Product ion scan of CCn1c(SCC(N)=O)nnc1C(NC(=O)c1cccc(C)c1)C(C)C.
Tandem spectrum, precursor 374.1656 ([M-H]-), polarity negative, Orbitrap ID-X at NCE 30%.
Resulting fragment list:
mid:
128.0276 / 285.1702 / 346.1326
high:
41.9979 / 114.9961 / 134.0600 / 182.0741 / 185.0490 / 317.1416
